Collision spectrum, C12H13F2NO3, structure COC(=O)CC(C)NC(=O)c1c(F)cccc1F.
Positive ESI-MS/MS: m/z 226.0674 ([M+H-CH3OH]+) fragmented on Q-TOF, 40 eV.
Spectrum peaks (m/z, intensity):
158.0404 [5] = C10H5FN+
141.0152 [100] = C7H3F2O+
113.0198 [15] = C6H3F2+
69.0339 [7] = C4H5O+
